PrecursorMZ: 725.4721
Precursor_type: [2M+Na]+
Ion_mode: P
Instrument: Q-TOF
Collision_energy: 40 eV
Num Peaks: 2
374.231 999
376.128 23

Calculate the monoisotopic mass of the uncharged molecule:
351.2410
Determine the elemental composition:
C20H33NO4
Peak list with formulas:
374.231 C20H33NNaO4+
